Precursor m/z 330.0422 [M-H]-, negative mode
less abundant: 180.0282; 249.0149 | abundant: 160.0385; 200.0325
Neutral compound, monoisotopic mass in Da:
331.0490
Formulas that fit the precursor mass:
C14H12F3NO3S (+1.4 ppm), C12H14F5NS2 (+2.1 ppm), C13H11F2NO7 (-2.7 ppm), C11H20Cl2NO4P (-3.7 ppm), C12H6FN7O4 (+8.9 ppm); 87 CHNOPSFCl formulas within 10 ppm
Best-fit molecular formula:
C14H12F3NO3S
Parent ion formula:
C14H11F3NO3S-
Assigned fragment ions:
200.0325 C9H5F3NO-; 160.0385 C7H5F3N-
What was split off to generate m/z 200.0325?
C5H6O2S
Groups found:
amide, benzene ring, furan, trifluoromethyl
What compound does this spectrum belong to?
2-[(2-methylfuran-3-yl)sulfinyl]-N-[2-(trifluoromethyl)phenyl]acetamide
What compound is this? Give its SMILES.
O=C(CS(=O)c1ccoc1C)Nc1ccccc1C(F)(F)F
Instrument:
Bruker timsTOF Pro 2
Energy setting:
20/40/60 eV combined
Collision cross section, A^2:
163.6
